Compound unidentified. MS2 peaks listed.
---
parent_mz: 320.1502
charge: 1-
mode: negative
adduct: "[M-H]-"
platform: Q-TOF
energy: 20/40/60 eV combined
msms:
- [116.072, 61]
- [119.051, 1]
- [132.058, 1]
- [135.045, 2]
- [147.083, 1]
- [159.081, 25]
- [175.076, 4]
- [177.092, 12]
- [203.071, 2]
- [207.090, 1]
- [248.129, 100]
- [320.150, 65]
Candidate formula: C17H23NO5. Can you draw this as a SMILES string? CCN(CCC(=O)O)C(=O)CCc1ccc2c(c1)OCCCO2. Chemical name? 3-[3-(3,4-dihydro-2H-1,5-benzodioxepin-7-yl)-N-ethylpropanamido]propanoic acid.
